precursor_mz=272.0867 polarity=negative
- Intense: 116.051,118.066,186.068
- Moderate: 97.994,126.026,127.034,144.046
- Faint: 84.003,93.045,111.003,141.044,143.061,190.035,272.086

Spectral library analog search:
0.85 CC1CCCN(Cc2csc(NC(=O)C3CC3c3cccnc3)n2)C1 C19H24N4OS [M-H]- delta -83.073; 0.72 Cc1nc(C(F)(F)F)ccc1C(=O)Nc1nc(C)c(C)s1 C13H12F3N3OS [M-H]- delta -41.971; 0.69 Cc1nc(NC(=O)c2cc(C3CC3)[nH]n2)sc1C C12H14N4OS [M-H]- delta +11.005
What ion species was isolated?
[M-H]-
Determine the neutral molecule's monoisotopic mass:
273.0936
MolecularFormula:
C14H15N3OS
Best-matching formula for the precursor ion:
C14H14N3OS-
Can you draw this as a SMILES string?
CCc1csc(NC(=O)C2CC2c2cccnc2)n1
Which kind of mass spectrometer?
Bruker timsTOF Pro 2
Collision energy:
40 eV
Collision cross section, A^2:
170.8
